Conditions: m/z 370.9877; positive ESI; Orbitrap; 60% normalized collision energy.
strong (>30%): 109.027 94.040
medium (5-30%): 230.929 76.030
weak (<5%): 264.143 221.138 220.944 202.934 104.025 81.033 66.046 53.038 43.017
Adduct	[M+H]+
Formula	C13H11IN2O3
Fragments	230.929 C7H4IO+, 109.027 C6H5O2+, 76.030 C6H4+
Smiles	Cc1occc1C(=O)NNC(=O)c1ccccc1I
